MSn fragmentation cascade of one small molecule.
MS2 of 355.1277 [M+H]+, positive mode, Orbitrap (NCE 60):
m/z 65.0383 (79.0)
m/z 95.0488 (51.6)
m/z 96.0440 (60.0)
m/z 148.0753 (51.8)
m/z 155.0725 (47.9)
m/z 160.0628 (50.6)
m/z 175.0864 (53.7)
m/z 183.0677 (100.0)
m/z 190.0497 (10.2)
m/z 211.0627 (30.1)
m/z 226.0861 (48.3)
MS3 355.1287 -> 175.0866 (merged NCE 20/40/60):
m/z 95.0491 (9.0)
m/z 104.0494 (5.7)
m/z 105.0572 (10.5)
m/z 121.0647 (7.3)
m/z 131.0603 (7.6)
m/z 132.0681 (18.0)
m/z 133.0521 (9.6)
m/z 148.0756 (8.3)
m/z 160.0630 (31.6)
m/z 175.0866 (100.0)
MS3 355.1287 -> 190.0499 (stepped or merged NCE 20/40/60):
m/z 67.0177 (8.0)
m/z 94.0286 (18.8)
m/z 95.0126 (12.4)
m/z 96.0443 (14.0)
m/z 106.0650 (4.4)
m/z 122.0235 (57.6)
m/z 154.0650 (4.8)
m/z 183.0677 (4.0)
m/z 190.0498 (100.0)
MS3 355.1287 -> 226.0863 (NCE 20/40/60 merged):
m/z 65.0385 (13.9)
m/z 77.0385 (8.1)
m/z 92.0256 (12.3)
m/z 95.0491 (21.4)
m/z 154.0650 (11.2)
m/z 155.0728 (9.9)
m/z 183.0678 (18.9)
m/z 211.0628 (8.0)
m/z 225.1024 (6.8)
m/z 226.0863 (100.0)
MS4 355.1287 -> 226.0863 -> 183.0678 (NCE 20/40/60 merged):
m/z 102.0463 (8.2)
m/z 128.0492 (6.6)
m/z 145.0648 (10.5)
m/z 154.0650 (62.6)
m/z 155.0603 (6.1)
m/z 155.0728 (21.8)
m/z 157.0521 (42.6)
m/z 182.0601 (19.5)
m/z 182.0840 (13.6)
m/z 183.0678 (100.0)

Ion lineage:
C19H19N2O5+ -(C9H8O4)-> C10H11N2O+
C19H19N2O5+ -(C9H11NO2)-> C10H8NO3+
C19H19N2O5+ -(C5H7NO3)-> C14H12NO2+ -(C2H3O)-> C12H9NO+
- Identify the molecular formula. C19H18N2O5
- Structural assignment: COc1ccc(C2=NN(C(=O)C3CC3C(=O)O)C(c3ccco3)C2)cc1
